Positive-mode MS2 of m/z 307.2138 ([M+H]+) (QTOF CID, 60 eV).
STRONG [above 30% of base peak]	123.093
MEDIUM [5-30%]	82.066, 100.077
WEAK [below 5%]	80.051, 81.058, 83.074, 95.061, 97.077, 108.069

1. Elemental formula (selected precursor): C16H27N4O2+
2. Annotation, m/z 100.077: C5H10NO+
3. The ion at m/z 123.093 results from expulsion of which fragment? C9H16N2O2
4. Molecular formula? C16H26N4O2
5. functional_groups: amide; lactam; piperazine; pyrazole
6. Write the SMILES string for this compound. CCC1C(=O)N(CC)CCN1C(=O)C(C)c1c(C)n[nH]c1C
